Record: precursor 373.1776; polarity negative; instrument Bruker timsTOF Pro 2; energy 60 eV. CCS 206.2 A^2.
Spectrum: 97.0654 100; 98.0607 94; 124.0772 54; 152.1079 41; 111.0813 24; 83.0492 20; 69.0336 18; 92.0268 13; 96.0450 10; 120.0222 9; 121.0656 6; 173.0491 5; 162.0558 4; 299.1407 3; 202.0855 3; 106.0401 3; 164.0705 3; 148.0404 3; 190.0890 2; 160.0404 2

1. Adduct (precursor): [M-H]-
2. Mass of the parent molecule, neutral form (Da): 374.1842
3. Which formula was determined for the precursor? C20H25N2O5-
4. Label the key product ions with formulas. 124.0772 C7H10NO-, 98.0607 C5H8NO-, 97.0654 C6H9O-
5. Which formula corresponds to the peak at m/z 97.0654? C6H9O-
6. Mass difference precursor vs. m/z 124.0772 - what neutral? C13H15NO4
7. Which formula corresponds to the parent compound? C20H26N2O5
8. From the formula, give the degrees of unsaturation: 9
9. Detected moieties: carboxylic acid; amide; benzene ring; piperidine
10. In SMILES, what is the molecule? c1cc(OCC)ccc1C(=O)N1CCC(NC(=O)C2(C(=O)O)CCC2)CC1
